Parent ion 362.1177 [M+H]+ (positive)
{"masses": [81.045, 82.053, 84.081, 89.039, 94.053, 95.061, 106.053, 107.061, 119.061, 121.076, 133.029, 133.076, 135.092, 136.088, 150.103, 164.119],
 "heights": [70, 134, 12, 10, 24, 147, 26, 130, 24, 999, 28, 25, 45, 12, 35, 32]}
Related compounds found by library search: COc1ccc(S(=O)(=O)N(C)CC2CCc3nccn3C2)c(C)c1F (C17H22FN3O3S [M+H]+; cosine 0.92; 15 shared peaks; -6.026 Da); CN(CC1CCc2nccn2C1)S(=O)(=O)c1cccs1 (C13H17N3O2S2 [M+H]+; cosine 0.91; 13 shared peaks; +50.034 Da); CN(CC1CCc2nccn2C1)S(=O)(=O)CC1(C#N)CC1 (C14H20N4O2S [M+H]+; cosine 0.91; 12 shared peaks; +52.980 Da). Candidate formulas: C17H19N3O4S (+2.2 ppm), C18H20FN3S2 (+6.0 ppm), C19H20ClNO4 (+6.5 ppm); 94 CHNOPSFCl formulas within 10 ppm. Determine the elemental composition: C17H19N3O4S. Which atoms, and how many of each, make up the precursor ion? C17H20N3O4S+. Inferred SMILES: CN(CC1CCc2nccn2C1)S(=O)(=O)c1ccc2c(c1)C(=O)OC2. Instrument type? Bruker timsTOF Pro 2. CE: 60 eV. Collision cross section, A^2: 176.8.
